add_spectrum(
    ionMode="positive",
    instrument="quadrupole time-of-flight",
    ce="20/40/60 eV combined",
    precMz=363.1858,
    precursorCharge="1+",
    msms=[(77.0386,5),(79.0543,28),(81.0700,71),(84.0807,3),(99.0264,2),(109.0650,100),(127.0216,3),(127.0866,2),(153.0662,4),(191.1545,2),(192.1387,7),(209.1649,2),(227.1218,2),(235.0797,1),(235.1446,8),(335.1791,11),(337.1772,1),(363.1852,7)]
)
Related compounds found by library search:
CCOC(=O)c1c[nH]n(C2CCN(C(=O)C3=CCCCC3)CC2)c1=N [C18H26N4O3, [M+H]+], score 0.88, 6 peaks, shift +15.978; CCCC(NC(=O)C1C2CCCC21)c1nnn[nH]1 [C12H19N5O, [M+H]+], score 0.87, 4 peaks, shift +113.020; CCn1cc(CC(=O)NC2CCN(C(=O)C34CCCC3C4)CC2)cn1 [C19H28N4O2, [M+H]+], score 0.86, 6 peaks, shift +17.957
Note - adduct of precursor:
[M+H]+
Candidate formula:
C18H26N4O2S
Deduced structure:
C(=O)(N1CCC(NC(=O)c2snnc2C(C)C)CC1)C12CCCC1C2
